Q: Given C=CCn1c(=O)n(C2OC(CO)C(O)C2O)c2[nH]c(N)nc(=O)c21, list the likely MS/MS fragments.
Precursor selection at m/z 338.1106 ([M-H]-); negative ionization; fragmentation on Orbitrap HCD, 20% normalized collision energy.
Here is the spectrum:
**+++, above 30% of base peak** 338.109 [C13H16N5O6-]
**++, 5-30%** 297.071 [C10H11N5O6-] 206.068 [C8H8N5O2-]
